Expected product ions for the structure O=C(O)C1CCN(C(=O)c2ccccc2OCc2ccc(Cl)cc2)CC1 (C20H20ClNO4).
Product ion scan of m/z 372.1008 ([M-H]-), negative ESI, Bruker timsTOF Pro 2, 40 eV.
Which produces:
strong (>30%): 128.0718 [C6H10NO2-] 188.1068 [C12H14NO-] 243.0216 [C14H8ClO2-]
medium (5-30%): 93.0352 [C6H5O-] 111.0007 [C6H4Cl-] 120.0466 [C7H6NO-] 186.0907 [C12H12NO-] 204.1033 [C12H14NO2-] 230.0801 372.0986 [C20H19ClNO4-]
weak (<5%): 110.0609 [C6H8NO-] 136.0409 [C7H6NO2-]
